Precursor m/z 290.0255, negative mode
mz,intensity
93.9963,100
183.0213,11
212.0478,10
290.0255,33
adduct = [M-H]-
formula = C11H14ClNO4S
precursor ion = C11H13ClNO4S-
smiles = CS(=O)(=O)NCC(Cc1ccc(Cl)cc1)C(=O)O
instrument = Orbitrap ID-X
collision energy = 20% (normalized)
